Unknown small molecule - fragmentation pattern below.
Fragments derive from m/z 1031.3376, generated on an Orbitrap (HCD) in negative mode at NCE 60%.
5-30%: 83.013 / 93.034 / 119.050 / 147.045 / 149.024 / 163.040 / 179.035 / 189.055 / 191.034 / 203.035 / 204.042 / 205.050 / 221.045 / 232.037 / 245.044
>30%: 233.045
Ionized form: [M-H]-. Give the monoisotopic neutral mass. 1032.3475. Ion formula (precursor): C49H59O24-. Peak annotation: 205.050 C11H9O4-, 204.042 C11H8O4-, 189.055 C11H9O3-, 179.035 C9H7O4-, 119.050 C8H7O-. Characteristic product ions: 163.040 = coumarate. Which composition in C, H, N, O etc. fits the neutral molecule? C49H60O24. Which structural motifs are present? ester, ketone, phenol, alcohol, benzene ring. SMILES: CC(=O)OC1C(C)OC(OC2C(C)OC(OC3C(C)OC(c4c(O)cc(OC5OC(CO)C(O)C5O)c(C(=O)CCc5ccc(O)cc5)c4O)C(O)C3O)C(O)C2OC(=O)C=Cc2ccc(O)cc2)C(O)C1O.
